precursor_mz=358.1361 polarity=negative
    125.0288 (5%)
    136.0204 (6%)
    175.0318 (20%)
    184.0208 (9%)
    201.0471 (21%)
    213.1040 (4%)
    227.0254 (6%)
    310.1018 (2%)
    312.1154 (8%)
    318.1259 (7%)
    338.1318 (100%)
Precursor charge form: [M-H]-
What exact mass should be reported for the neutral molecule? 359.1445
Formula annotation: C19H19F2N3O2
Write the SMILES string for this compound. O=C(Nc1ccnc(Oc2ccc(F)cc2F)c1)N1CCC2CCCC21
MS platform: Bruker timsTOF Pro 2
Collision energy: 40 eV
CCS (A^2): 192.0
